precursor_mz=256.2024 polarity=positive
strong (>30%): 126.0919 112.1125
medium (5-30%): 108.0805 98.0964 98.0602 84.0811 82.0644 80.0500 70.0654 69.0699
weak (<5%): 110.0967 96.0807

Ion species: [M+H]+. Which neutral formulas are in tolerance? C13H25N3O2 (+1.7 ppm). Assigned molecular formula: C13H25N3O2. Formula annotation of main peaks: 126.0919 C7H12NO+; 112.1125 C7H14N+; 108.0805 C7H10N+; 98.0964 C6H12N+; 84.0811 C5H10N+; 80.0500 C5H6N+; 70.0654 C4H8N+; 69.0699 C5H9+. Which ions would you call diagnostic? 84.0811 = tetrahydropyridinium (piperidine type). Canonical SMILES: C1CCCN(CCN2CCCC(O)(C(N)=O)C2)C1. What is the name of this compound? 3-hydroxy-1-[2-(piperidin-1-yl)ethyl]piperidine-3-carboxamide. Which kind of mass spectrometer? Bruker timsTOF Pro 2. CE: 60 eV. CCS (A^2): 155.7.
